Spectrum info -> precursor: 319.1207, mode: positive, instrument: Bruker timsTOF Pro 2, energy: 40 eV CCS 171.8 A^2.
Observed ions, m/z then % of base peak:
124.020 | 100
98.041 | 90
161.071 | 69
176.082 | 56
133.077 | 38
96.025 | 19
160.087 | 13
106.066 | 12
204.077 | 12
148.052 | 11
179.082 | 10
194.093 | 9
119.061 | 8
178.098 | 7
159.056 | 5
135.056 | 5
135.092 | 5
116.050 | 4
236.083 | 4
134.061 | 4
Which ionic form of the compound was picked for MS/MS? [M+H]+
Possible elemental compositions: C9H21Cl2FN6O (-1.2 ppm), C15H15FN4O3 (+1.9 ppm), C12H20Cl2N6 (+2.4 ppm), C14H20ClFN2O3 (-3.9 ppm), C12H21F3O4S (+6.8 ppm); 60 CHNOPSFCl formulas within 10 ppm
Molecular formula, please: C15H15FN4O3
Substructure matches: carboxylic acid, amide, pyridine, piperidine, pyrazole, aryl fluoride
SMILES: O=C(O)c1cn[nH]c1C1CCCCN1C(=O)c1ccncc1F
